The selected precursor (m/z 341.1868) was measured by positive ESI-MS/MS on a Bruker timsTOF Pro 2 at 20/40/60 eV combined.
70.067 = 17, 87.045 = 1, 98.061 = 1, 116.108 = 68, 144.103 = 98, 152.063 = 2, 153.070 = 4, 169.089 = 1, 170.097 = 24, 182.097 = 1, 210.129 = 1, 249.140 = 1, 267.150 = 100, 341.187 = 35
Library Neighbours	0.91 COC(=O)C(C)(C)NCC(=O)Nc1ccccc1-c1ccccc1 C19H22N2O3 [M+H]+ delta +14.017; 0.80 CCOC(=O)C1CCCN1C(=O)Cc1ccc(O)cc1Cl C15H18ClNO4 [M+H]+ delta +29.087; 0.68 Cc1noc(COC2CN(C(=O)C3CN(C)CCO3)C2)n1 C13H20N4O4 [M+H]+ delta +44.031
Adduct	[M+H]+
Neutral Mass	340.1787
Formula	C20H24N2O3
Fragments	267.150 C17H19N2O+; 144.103 C7H14NO2+; 116.108 C6H14NO+
Smiles	CCOC(=O)C(C)(C)NCC(=O)Nc1ccccc1-c1ccccc1
